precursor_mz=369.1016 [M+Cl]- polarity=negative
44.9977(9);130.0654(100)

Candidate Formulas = C20H18N2O3 (+1.4 ppm), C19H23ClO3 (-4.1 ppm), C14H19N6O2P (+4.5 ppm); 32 CHNOPSFCl formulas within 5 ppm
Formula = C20H18N2O3
Fragments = 44.9977 CHO2-
Rdbe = 13
Smiles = Cc1[nH]c2ccccc2c1C1c2ccccc2C(=O)N1CCC(=O)O
Name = 3-[1-(2-methyl-1H-indol-3-yl)-3-oxo-1,3-dihydro-2H-isoindol-2-yl]propanoic acid
Instrument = Orbitrap ID-X
Collision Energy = NCE 60
